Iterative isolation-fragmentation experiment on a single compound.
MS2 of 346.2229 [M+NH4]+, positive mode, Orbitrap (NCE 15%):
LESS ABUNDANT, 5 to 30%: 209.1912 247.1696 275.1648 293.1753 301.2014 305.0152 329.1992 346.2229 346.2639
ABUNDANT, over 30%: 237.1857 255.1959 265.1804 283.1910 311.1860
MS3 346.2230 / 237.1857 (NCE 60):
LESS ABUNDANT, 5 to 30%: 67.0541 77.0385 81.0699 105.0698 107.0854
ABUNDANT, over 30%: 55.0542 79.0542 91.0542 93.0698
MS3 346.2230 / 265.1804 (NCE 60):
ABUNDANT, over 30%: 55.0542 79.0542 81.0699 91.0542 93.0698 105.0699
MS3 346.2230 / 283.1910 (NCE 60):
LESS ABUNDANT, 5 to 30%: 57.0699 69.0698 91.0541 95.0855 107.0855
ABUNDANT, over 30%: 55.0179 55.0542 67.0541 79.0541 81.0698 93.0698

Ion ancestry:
C17H32NO6+, minus C2H7NO4 gives C15H25O2+
C17H32NO6+, minus CH7NO3 gives C16H25O3+
C17H32NO6+, minus CH5NO2 gives C16H27O4+
1. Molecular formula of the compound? C17H28O6
2. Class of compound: Organic acids and derivatives > Carboxylic acids and derivatives > Tricarboxylic acids and derivatives
3. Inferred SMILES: CCCCCCCCCCC(C(=O)O)C1(C(=O)O)CCC(=O)O1
4. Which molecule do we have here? Spiculisporic acid
